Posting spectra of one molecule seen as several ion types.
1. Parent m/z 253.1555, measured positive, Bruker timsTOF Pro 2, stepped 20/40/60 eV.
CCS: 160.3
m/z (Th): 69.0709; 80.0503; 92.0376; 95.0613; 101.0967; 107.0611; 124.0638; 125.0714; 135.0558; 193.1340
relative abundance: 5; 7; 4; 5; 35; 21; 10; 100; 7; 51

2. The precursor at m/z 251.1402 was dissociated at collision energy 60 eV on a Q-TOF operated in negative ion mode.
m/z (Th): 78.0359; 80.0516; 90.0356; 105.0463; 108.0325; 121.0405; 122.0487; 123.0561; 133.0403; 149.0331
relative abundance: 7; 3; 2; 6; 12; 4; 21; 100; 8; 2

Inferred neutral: 252.1482 from 253.1555 as [M+H]+; 252.1475 from 251.1402 as [M-H]-
{"formula": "C13H20N2O3", "fragments": "from the [M+H]+ precursor, 193.1340 C11H17N2O+, 125.0714 C6H9N2O+, 124.0638 C6H8N2O+, 107.0611 C6H7N2+, 101.0967 C6H13O+", "name": "N-(2-hydroxy-6-methylpyridin-3-yl)-2-methoxy-3-methylpentanamide", "smiles": "CCC(C)C(OC)C(=O)Nc1ccc(C)nc1O"}
